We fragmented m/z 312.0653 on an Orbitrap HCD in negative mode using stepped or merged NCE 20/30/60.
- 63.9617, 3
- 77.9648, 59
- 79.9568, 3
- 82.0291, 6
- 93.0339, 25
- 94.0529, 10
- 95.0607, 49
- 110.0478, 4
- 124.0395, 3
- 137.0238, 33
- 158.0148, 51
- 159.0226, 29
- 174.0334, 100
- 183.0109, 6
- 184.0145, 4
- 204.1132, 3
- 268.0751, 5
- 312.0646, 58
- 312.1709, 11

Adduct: [M-H]-. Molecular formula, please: C12H15N3O5S. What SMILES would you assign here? Cc1n[nH]c(C)c1S(=O)(=O)NCc1cc(C(=O)O)c(C)o1.
